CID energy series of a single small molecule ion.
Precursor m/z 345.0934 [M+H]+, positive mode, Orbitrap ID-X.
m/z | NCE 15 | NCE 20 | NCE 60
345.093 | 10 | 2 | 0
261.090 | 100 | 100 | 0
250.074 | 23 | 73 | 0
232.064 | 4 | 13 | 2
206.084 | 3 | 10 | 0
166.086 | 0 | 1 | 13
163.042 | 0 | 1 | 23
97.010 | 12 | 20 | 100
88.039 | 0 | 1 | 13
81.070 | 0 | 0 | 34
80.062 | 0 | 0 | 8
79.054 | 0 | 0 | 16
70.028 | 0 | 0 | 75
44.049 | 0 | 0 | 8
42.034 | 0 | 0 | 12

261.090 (C10H17N2O4S+) dominates at low energy and 97.010 (C5H5S+) at high energy.
Question: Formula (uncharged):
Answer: C14H20N2O4S2
Question: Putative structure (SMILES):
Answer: c1ccc(CNC(=O)N2CCOC3(CCS(=O)(=O)CC3)C2)s1
